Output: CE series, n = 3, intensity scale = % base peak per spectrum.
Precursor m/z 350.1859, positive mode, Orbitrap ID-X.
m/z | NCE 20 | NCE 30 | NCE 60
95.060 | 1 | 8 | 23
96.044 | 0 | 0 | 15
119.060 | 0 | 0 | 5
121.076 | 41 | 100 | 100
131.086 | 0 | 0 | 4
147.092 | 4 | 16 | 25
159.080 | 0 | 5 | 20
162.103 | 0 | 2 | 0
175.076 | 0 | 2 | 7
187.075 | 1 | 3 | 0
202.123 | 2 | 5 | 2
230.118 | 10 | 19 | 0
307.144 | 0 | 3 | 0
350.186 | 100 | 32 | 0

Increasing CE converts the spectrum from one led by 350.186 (C21H24N3O2+) to one led by 121.076 (C7H9N2+).
Adduct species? [M+H]+. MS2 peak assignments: 230.118 C14H16NO2+; 159.080 C11H11O+; 147.092 C9H11N2+; 121.076 C7H9N2+; 95.060 C5H7N2+. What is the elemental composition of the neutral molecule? C21H23N3O2. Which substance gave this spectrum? 5,7-dimethyl-4-{[4-(pyridin-2-yl)piperazin-1-yl]methyl}-2H-chromen-2-one. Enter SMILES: Cc1cc(C)c2c(CN3CCN(c4ccccn4)CC3)cc(=O)oc2c1.
